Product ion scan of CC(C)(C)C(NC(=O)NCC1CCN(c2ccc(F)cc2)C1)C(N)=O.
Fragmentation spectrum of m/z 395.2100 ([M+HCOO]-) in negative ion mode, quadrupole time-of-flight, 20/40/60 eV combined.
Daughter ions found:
349.204 | 100 / 129.104 | 98 / 395.210 | 12 / 155.082 | 9
CCS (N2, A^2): 199.4
